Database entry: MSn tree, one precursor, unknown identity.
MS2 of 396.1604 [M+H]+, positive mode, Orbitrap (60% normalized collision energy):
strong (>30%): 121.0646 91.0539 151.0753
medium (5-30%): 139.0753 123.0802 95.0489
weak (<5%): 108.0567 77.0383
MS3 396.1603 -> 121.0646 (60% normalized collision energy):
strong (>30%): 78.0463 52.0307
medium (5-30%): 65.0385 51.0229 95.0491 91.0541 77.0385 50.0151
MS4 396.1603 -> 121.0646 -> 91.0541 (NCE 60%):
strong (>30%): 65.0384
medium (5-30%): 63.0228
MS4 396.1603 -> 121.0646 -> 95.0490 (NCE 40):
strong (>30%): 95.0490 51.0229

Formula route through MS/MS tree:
C23H23FNO4+ -(C15H14FNO3)-> C8H9O+ -(CH2O)-> C7H7+
C23H23FNO4+ -(C15H14FNO3)-> C8H9O+ -(C2H2)-> C6H7O+
1. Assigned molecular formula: C23H22FNO4
2. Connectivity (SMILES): COc1ccc(OC)c(CN(C(C)=O)c2cc(F)ccc2Oc2ccccc2)c1
